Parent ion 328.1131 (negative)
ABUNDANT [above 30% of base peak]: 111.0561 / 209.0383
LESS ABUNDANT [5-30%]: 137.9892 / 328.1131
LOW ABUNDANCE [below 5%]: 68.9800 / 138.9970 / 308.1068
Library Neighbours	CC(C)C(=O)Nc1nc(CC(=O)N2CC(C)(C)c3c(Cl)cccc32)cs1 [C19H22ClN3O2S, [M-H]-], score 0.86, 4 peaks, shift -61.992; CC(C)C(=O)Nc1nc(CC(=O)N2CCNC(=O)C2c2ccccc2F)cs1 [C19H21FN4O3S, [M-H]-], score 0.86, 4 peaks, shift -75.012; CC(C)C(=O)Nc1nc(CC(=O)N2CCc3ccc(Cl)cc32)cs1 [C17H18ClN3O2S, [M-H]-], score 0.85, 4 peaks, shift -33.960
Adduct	[M-H]-
Neutral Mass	329.1209
Candidate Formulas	C14H20FN3O3S (-1.7 ppm), C12H14F3N7O (-2.5 ppm), C16H24ClNO2S (-3.8 ppm); 24 CHNOPSFCl formulas within 5 ppm
Formula	C14H20FN3O3S
Rdbe	6
Smiles	FC1CC(CO)N(C(=O)Cc2csc(NC(=O)C(C)C)n2)C1
Instrument	Orbitrap ID-X
Collision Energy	stepped or merged NCE 20/30/60
